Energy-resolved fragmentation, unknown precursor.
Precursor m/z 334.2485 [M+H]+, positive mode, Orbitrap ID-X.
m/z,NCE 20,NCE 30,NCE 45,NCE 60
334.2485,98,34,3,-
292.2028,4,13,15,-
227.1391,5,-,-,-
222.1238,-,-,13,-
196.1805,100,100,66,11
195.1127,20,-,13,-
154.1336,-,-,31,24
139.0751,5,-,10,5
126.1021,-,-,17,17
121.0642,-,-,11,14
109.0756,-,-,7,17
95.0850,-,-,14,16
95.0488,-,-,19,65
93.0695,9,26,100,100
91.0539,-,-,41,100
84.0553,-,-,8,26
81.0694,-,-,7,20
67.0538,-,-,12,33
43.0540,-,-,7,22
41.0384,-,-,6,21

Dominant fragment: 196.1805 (C11H22N3+) at low energy, 91.0539 (C7H7+) at high energy.
{"fragments": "292.2028 C16H26N3O2+; 222.1238 C11H16N3O2+; 196.1805 C11H22N3+; 154.1336 C8H16N3+; 139.0751 C8H11O2+; 126.1021 C6H12N3+; 121.0642 C8H9O+; 109.0756 C6H9N2+", "formula": "C19H31N3O2", "smiles": "CC(C)CCn1ncc(NC(=O)C2CC23CCOCC3)c1C(C)C"}
